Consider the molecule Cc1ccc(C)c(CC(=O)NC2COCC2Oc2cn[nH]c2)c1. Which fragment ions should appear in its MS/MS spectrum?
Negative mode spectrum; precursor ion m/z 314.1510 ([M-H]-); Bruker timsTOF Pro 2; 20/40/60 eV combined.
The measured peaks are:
82.017  0.30, 94.030  0.02, 109.041  0.21, 119.085  0.04, 121.040  0.03, 138.067  0.11, 139.050  0.04, 145.066  0.11, 151.050  0.06, 168.078  1.00, 194.057  0.25, 204.102  0.04, 314.152  0.65
CCS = 174.2
